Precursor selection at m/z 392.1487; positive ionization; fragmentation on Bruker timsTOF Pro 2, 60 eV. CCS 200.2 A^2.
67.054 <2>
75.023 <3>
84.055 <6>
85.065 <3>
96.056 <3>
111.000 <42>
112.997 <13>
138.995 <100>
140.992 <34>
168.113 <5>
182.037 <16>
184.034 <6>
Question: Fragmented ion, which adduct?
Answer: [M+H]+
Question: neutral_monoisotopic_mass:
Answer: 391.1411
Question: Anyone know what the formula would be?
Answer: C18H22ClN5O3
Question: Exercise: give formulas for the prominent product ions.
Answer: 182.037 C9H9ClNO+; 168.113 C8H14N3O+; 138.995 C7H4ClO+; 111.000 C6H4Cl+; 96.056 C4H6N3+; 85.065 C5H9O+; 84.055 C3H6N3+; 75.023 C6H3+
Question: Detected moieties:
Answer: amide, urea, benzene ring, pyrazole, aryl chloride
Question: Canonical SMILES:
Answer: O=C(NCCNC(=O)c1ccc(Cl)cc1)Nc1cnn(CC2CCCO2)c1
